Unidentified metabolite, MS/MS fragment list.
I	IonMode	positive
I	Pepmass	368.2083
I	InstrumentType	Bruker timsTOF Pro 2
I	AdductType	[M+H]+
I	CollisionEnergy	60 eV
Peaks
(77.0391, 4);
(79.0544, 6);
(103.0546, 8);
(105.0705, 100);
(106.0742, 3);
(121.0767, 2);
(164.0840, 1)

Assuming [M+H]+, subtracting the adduct gives 368.2083 - 1.0073 = 367.2010 Da for the neutral.
Of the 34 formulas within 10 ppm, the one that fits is C20H25N5O2 (+0.5 ppm, RDBE 11).
Identify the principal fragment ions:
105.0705 C8H9+, loss of C12H17N5O2
103.0546 C8H7+, loss of C12H19N5O2
79.0544 C6H7+, loss of C14H19N5O2
77.0391 C6H5+, loss of C14H21N5O2; phenyl
Fragments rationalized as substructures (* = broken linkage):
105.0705 *Cc1ccc(C)cc1
103.0546 *Cc1ccc(C)cc1
79.0544 *c1ccc(*)cc1
77.0391 *c1ccc(*)cc1
Taken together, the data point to Cc1ccc(CN2CCC(NC(=O)NC3CCc4[nH]ncc4C3)C2=O)cc1 (C20H25N5O2).
